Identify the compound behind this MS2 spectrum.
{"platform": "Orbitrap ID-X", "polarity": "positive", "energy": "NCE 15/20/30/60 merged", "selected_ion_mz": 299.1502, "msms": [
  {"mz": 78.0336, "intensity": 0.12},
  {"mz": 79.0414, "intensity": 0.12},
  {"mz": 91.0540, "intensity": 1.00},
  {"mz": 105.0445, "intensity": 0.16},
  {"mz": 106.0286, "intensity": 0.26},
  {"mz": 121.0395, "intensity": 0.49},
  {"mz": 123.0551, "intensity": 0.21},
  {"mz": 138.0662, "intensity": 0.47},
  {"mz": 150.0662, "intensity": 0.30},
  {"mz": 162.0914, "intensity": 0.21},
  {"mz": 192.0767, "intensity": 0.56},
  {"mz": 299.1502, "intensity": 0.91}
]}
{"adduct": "[M+H]+", "precursor_ion": "C16H19N4O2+", "diagnostic_ions": "91.0540 = benzyl/tropylium", "formula": "C16H18N4O2", "class": "Pyridines and derivatives / Pyridinecarboxylic acids and derivatives", "name": "Nialamide", "smiles": "O=C(CCNNC(=O)c1ccncc1)NCc1ccccc1"}
